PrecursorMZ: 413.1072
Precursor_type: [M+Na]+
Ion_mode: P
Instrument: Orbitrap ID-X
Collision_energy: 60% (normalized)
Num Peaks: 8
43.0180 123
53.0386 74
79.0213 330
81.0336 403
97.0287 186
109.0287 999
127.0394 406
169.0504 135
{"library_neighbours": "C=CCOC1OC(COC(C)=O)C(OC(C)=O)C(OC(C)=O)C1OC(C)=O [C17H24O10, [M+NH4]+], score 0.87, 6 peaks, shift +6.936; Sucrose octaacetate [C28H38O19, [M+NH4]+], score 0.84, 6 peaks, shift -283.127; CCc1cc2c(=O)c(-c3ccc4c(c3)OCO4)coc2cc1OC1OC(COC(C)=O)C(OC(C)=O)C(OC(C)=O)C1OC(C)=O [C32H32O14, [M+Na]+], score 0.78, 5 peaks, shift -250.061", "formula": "C16H22O11", "np_class": "Carbohydrates; Saccharides; Disaccharides", "groups": "ester", "smiles": "CC(=O)OCC1OC(OC(C)=O)C(OC(C)=O)C(OC(C)=O)C1OC(C)=O", "name": "beta-D-Glucose pentaacetate", "reported_from": "Wendlandia tinctoria"}
